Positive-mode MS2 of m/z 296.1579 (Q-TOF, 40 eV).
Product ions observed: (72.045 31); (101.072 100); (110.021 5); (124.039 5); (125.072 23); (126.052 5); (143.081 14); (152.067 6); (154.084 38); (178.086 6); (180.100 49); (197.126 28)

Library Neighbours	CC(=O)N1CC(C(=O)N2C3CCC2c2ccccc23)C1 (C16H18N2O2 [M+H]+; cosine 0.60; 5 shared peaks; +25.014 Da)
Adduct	[M+H]+
Formula	C12H20F3N3O2
Precursor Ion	C12H21F3N3O2+
Fragments	180.100 C8H13F3N+, 154.084 C6H11F3N+, 101.072 C4H9N2O+
Rdbe	3
Smiles	CC(=O)NCC(=O)N1CCN(CC(F)(F)F)CC1(C)C
